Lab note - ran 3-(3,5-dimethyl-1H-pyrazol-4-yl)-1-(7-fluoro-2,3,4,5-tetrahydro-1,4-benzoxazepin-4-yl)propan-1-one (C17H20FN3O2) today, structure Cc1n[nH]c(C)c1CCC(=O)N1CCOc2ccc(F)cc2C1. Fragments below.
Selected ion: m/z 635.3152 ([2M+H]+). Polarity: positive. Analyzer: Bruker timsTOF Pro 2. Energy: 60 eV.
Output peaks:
M/Z,Height,assignment
109.077,1.00,
151.086,0.17,C8H11N2O+
194.128,0.11,C10H16N3O+
194.133,0.11,
